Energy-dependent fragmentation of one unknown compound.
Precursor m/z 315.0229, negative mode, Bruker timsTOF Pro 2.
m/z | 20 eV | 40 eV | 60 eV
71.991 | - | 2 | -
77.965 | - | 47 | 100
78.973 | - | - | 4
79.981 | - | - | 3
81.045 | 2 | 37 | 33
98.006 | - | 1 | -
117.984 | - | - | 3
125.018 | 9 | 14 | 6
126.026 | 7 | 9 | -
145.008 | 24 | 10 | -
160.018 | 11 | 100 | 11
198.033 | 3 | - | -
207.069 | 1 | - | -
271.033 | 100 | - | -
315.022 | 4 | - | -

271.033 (C9H11N4O2S2-) is most intense at low collision energy but is overtaken by 77.965 (NO2S-) at high collision energy.
Precursor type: [M-H]-. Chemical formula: C10H12N4O4S2. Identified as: 5-methyl-2-[(1-methyl-1H-pyrazole-4-sulfonamido)methyl]-1,3-thiazole-4-carboxylic acid. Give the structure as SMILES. Cc1sc(CNS(=O)(=O)c2cnn(C)c2)nc1C(=O)O.
